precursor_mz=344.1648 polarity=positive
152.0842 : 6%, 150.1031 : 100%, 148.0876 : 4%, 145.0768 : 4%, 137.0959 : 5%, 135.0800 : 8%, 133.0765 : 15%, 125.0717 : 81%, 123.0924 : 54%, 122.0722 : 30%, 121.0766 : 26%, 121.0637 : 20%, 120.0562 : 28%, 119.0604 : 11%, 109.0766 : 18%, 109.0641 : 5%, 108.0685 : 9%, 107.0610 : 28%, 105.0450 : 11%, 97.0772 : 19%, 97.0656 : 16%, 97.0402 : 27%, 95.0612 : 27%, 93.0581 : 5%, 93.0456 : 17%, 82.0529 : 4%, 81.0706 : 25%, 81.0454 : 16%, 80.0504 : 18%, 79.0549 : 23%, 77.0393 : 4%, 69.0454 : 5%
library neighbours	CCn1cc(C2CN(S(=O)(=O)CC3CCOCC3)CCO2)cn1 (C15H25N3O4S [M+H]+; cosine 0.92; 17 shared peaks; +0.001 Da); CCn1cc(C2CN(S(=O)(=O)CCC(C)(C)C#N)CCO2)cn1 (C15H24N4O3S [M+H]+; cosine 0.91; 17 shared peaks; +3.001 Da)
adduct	[M+H]+
formula	C15H25N3O4S
smiles	CCn1cc(C2CN(S(=O)(=O)CCC3CCCO3)CCO2)cn1
instrument	Bruker timsTOF Pro 2
collision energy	60 eV
ccs	181.5
